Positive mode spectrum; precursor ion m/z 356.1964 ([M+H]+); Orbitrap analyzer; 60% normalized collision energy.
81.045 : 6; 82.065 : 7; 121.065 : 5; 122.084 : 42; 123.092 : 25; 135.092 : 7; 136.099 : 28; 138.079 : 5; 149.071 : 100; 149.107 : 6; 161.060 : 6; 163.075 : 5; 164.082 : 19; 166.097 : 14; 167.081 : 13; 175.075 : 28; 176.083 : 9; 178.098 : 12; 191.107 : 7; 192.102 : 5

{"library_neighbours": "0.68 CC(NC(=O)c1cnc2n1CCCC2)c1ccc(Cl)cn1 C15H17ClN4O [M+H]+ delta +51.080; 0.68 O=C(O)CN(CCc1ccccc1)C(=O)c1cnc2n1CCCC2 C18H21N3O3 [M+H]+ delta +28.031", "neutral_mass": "355.1896", "formula": "C20H25N3O3", "fragments": "175.075 C11H11O2+; 149.071 C8H9N2O+; 122.084 C7H10N2+", "smiles": "COc1ccc(C2CCCN2C(=O)c2cnc3n2CCCC3)c(OC)c1"}
